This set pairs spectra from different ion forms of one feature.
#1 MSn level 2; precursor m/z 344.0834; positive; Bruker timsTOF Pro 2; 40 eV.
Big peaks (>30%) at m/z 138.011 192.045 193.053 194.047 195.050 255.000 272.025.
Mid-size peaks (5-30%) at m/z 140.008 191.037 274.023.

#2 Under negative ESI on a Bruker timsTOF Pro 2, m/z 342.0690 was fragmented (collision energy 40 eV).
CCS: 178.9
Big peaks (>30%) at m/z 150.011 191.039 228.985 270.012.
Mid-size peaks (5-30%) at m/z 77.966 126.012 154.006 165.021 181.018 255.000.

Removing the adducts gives 343.0761 from 344.0834 as [M+H]+, 343.0763 from 342.0690 as [M-H]-.
Empirical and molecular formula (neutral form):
C14H18ClN3O3S
Annotate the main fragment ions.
from the [M+H]+ precursor, 272.025 C10H11ClN3O2S+, 255.000 C10H8ClN2O2S+, 193.053 C10H10ClN2+, 191.037 C10H8ClN2+
Resolved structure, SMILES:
CCC(CO)NS(=O)(=O)c1cnn(-c2ccccc2Cl)c1C
